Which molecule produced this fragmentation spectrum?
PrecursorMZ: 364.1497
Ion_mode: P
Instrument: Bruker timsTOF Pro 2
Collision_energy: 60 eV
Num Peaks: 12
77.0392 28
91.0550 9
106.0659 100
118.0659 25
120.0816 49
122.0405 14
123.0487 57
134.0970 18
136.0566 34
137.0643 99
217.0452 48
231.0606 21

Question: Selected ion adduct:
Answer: [M+H]+
Question: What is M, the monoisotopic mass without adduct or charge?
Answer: 363.1417
Question: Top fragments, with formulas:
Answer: 136.0566 C8H7FN+; 134.0970 C9H12N+; 122.0405 C7H5FN+
Question: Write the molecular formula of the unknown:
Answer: C18H22FN3O2S
Question: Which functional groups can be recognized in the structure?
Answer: aniline nitrogen; sulfonamide; benzene ring; aryl fluoride
Question: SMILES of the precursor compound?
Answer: C1CCN(c2ccccc2)CCN1c1ccc(S(=O)(=O)NC)cc1F
